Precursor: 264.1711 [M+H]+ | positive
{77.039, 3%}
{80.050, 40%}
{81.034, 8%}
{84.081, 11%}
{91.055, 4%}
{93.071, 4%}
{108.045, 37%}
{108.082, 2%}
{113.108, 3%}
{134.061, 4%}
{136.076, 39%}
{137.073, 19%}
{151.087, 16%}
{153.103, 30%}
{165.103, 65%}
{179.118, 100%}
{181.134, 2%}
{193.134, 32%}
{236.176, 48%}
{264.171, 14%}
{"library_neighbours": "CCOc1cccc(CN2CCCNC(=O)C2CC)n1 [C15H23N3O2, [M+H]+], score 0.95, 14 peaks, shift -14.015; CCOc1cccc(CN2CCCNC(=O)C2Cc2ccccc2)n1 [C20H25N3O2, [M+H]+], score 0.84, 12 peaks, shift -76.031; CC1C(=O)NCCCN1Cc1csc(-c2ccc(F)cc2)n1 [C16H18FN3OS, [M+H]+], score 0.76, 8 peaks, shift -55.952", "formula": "C14H21N3O2", "fragments": "236.176 C13H22N3O+, 193.134 C11H17N2O+, 179.118 C10H15N2O+, 165.103 C9H13N2O+, 153.103 C8H13N2O+, 136.076 C8H10NO+, 108.045 C6H6NO+, 80.050 C5H6N+", "neutral_losses": "CO (carbon monoxide) to 236.176", "smiles": "CCOc1cccc(CN2CCCNC(=O)C2C)n1", "instrument": "Bruker timsTOF Pro 2", "collision_energy": "20/40/60 eV combined", "ccs": "160.1"}
